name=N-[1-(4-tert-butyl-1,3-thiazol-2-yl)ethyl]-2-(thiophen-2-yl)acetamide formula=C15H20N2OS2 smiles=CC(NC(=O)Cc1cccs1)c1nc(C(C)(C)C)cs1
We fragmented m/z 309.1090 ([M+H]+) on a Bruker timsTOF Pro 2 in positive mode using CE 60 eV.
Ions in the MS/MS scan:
97.012(0.08)|112.023(0.08)|125.030(0.03)|138.038(0.23)
152.054(1.00)|153.061(0.55)|168.085(0.21)
